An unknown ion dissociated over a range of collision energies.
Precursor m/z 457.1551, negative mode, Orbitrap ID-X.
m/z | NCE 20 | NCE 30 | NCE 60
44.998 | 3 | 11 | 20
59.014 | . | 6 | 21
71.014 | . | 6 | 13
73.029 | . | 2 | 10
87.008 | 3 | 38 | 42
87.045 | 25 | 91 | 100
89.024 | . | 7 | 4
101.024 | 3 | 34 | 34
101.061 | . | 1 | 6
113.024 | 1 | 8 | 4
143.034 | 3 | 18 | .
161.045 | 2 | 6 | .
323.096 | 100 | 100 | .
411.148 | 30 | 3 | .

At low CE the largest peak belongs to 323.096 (C12H19O10-); by high CE, 87.045 (C4H7O2-) is largest.
ADDUCT: [M+HCOO]-
FORMULA: C16H28O12
SMILES: CC(C)C(=O)OCC1OC(OC2OC(CO)C(O)C(O)C2O)C(O)C(O)C1O
